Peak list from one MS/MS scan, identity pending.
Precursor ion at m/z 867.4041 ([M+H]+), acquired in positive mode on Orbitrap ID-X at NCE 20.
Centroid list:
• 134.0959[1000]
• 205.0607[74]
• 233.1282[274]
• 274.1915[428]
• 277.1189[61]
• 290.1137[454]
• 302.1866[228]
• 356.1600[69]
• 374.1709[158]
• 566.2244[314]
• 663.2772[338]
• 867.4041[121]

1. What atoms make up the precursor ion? C45H55N8O10+
2. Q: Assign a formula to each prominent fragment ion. 134.0959 C9H12N+
3. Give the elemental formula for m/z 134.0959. C9H12N+
4. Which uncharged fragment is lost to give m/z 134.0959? C36H43N7O10
5. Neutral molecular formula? C45H54N8O10
6. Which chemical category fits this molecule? Depsipeptides
7. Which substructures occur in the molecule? lactone, amide, lactam, ketone, phenol, aniline nitrogen, benzene ring
8. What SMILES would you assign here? CCC1NC(=O)C(NC(=O)c2ncccc2O)C(C)OC(=O)C(c2ccccc2)NC(=O)C2CC(=O)CCN2C(=O)C(Cc2ccc(N(C)C)cc2)N(C)C(=O)C2CCCN2C1=O
9. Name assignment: Pristinamycin IA
10. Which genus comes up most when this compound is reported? Streptomyces
